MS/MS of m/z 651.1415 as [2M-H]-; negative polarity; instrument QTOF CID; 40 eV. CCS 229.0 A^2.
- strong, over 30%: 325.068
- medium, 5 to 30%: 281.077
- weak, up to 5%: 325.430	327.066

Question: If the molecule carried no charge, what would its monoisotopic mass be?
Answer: 326.0737
Question: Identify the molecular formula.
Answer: C14H15FN2O4S
Question: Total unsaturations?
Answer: 8
Question: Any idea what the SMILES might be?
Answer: CC1(C(=O)O)CCN(S(=O)(=O)c2c[nH]c3cccc(F)c23)C1
Question: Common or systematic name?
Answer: 1-[(4-fluoro-1H-indol-3-yl)sulfonyl]-3-methylpyrrolidine-3-carboxylic acid
